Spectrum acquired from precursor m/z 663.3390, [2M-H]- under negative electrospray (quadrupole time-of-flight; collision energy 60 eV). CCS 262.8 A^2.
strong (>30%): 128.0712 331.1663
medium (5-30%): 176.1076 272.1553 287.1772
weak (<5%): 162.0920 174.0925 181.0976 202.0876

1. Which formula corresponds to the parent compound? C18H24N2O4
2. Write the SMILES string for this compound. Cc1ccc(C)c(C(=O)N(C)CC(=O)N2CCC(C(=O)O)CC2)c1
